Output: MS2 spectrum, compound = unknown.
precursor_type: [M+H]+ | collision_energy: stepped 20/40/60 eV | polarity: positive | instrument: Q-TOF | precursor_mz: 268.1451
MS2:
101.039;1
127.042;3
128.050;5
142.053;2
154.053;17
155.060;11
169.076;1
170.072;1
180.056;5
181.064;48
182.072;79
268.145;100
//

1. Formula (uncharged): C16H17N3O
2. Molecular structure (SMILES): COC1CCN(c2c(C#N)cnc3ccccc23)CC1
